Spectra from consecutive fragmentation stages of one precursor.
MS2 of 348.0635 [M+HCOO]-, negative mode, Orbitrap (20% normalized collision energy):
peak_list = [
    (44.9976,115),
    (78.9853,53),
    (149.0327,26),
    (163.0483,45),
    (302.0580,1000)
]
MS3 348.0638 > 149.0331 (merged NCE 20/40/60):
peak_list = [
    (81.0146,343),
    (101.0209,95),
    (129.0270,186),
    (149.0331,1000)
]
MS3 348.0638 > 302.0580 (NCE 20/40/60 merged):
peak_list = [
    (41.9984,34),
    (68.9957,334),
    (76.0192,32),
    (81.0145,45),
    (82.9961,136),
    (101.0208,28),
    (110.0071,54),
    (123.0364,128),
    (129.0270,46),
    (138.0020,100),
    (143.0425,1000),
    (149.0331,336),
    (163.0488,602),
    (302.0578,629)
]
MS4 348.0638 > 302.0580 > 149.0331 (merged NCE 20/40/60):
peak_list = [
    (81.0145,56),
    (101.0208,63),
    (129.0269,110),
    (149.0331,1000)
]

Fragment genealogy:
C13H13F3N3O3S- -(C8H9NO3S)-> C5H4F3N2-
C13H13F3N3O3S- -(CH2O2)-> C12H11F3N3OS- -(C7H7NOS)-> C5H4F3N2-
Which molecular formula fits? C12H12F3N3OS. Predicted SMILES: Cc1cc(C(F)(F)F)nn1CC(=O)NCc1cccs1.
